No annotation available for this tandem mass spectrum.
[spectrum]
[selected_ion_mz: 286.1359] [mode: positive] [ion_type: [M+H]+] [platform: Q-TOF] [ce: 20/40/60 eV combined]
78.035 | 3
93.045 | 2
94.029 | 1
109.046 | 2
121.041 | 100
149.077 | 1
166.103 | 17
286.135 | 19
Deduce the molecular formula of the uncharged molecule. C16H16FN3O
Can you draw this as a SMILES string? O=C(Nc1cccnc1)N1CCC(c2cccc(F)c2)C1
